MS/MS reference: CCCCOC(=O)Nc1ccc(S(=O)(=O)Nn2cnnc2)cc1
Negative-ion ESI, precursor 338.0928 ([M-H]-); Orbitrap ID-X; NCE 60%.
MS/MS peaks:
intense	68.0247 / 92.0497 / 181.9902
moderate	63.9617 / 91.0419 / 118.0288 / 134.0236 / 156.0112 / 192.1014 / 264.0176
